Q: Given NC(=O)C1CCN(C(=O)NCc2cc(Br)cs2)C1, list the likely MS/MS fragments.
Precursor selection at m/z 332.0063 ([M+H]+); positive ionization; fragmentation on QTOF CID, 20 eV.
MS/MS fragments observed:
质荷比,相对强度,归属
174.921,100,C5H4BrS+
141.067,22,C6H9N2O2+
290.997,16,
113.071,13,C5H9N2O+
289.002,13,C10H14BrN2OS+
170.092,5,C7H12N3O2+
Collision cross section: 165.8
